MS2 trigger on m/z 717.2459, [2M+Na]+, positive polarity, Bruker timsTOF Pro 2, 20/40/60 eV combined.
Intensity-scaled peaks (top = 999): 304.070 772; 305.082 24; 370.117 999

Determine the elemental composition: C20H17N3O3
Enter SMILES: O=C(CN1C(=O)C2C3C=CC(C3)C2C1=O)Nc1ccc2ccccc2n1
